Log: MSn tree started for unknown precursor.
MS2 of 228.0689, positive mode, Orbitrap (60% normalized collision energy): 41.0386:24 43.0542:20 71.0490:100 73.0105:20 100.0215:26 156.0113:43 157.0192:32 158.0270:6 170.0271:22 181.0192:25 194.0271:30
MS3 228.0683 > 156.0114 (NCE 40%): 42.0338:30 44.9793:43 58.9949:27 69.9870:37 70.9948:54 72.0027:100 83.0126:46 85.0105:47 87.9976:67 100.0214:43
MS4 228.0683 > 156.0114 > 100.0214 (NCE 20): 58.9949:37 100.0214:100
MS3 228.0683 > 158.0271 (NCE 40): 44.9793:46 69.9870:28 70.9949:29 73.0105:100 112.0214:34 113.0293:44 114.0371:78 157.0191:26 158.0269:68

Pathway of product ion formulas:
C10H14NO3S+ -(C4H8O)-> C6H6NO2S+ -(C2O2)-> C4H6NS+
C10H14NO3S+ -(C4H6O)-> C6H8NO2S+
Adduct: [M+H]+
Formula: C10H13NO3S
Smiles: Cc1nc(C2CCCOC2)sc1C(=O)O
